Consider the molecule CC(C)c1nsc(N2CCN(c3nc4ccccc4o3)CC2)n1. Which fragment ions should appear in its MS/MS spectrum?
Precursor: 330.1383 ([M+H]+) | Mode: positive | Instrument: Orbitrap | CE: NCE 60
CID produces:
| m/z | rel. int. |
|---|---|
| 58.995 | 95 |
| 59.990 | 93 |
| 68.049 | 80 |
| 70.065 | 98 |
| 74.006 | 129 |
| 100.021 | 163 |
| 101.017 | 259 |
| 102.037 | 147 |
| 127.032 | 343 |
| 134.060 | 269 |
| 135.055 | 135 |
| 147.055 | 76 |
| 161.071 | 999 |
| 170.075 | 275 |
| 187.087 | 148 |
| 229.109 | 144 |
